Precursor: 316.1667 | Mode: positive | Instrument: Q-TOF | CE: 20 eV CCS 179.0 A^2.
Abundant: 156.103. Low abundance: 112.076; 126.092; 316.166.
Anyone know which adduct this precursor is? [M+H]+. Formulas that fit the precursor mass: C12H24F3N3OS (+0.7 ppm), C8H23FN7O3P (+3.2 ppm), C17H21N3O3 (+3.6 ppm), C15H23F2N3S (+4.3 ppm); 33 CHNOPSFCl formulas within 10 ppm. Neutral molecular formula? C17H21N3O3. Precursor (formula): C17H22N3O3+. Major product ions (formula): 156.103 C8H14NO2+. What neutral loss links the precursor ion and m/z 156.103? C9H8N2O. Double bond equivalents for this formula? 9. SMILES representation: Cc1ccc(-c2noc(CN3CCOC4COCCC43)n2)cc1.
